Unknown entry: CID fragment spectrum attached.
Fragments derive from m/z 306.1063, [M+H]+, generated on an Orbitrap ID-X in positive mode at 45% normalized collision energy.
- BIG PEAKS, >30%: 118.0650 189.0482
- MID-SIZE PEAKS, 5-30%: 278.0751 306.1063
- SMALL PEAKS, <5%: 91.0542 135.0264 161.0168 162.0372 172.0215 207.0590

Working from [M+H]+: M = 306.1063 - 1.0073 = 305.0990 Da.
Against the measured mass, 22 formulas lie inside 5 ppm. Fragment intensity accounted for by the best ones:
C12H14F3N3O3 +1.0 ppm, 99%
C18H15N3S +1.2 ppm, 99%
C10H11N9O3 +1.8 ppm, 99%
C8H13F2N9S +2.5 ppm, 99%
Explained-intensity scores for C18H15N3S and C10H11N9O3 are indistinguishable; the molecular formula is C18H15N3S (+1.2 ppm, RDBE 13).
Diagnostic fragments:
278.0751 C16H12N3S+, loss of ethylene (C2H4)
189.0482 C10H9N2S+, loss of C8H7N
118.0650 C8H8N+, loss of C10H8N2S
With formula C18H15N3S, the structure that explains the spectrum is N#Cc1c(N=Cc2c[nH]c3ccccc23)sc2c1CCCC2.
